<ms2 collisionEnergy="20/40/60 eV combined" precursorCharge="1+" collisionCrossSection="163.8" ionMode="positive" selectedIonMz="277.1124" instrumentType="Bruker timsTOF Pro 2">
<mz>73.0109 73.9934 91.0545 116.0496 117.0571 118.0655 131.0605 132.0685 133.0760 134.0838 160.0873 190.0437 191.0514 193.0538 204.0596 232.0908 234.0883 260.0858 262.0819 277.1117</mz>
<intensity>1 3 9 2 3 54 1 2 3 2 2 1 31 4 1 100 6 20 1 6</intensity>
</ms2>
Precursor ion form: [M+H]+. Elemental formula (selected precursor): C13H17N4OS+. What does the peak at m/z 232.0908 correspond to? C12H14N3S+. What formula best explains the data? C13H16N4OS. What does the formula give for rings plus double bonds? 8. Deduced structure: NC(=O)C(CC)Sc1nnc(-c2ccc(C)cc2)[nH]1.
